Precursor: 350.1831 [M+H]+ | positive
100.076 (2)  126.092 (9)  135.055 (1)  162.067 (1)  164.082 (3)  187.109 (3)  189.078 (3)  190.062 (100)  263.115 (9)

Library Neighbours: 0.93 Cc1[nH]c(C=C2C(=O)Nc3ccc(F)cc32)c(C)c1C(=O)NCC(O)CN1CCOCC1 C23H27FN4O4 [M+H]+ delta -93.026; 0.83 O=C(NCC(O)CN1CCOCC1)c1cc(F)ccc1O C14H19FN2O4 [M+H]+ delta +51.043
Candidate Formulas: C9H20F5N9 (-1.0 ppm), C16H23N5O4 (+2.3 ppm), C16H26ClF2N3O (+7.4 ppm), C18H27ClF3N (-7.4 ppm), C14H22F3N5O2 (+9.3 ppm); 34 CHNOPSFCl formulas within 10 ppm
Formula: C16H23N5O4
Fragments: 263.115 C12H15N4O3+, 190.062 C9H8N3O2+, 189.078 C9H9N4O+, 126.092 C7H12NO+
Neutral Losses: C4H9NO (morpholine) to 263.115
Diagnostic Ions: 100.076 = methylene-morpholinium
Smiles: c1(OC)ccc2nc(C)c(C(=O)NCC(O)CN3CCOCC3)n2n1
Instrument: Bruker timsTOF Pro 2
Collision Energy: 40 eV
Ccs: 180.3
